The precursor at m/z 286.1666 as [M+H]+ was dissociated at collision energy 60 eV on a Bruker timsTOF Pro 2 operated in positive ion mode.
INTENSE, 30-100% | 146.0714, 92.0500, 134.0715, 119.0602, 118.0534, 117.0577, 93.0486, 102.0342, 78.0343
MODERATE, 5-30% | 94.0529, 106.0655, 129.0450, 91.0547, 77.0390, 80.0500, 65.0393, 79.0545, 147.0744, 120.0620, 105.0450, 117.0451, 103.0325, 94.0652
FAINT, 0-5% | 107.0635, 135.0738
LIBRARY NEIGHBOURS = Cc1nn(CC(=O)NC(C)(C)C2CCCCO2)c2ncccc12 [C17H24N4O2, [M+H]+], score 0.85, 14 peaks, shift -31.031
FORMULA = C15H19N5O
FRAGMENTS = 146.0714 C8H8N3+; 134.0715 C7H8N3+; 119.0602 C7H7N2+; 118.0534 C7H6N2+; 117.0577 C8H7N+; 102.0342 C7H4N+; 92.0500 C6H6N+; 78.0343 C5H4N+
SMILES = Cc1nn(CC(=O)N2CC3CCC3(N)C2)c2ncccc12
